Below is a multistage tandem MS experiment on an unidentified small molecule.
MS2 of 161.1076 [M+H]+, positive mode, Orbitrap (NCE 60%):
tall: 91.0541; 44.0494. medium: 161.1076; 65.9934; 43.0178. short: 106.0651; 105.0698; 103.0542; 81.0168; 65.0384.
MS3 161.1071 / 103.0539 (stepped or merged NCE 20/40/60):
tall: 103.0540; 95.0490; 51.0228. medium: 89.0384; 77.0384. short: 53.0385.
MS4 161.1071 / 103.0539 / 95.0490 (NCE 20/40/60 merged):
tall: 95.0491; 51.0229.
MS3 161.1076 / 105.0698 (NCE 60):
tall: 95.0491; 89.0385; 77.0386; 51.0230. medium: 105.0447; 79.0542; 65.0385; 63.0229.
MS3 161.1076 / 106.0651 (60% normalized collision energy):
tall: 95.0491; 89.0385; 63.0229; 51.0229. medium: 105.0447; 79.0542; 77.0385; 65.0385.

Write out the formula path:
C10H13N2+, minus C2H6N2 gives C8H7+
C10H13N2+, minus C2H4N2 gives C8H9+
C10H13N2+, minus C3H5N gives C7H8N+
FORMULA	C10H12N2
CLASS	Benzenoids > Benzene and substituted derivatives
SMILES	c1ccc(CC2=NCCN2)cc1
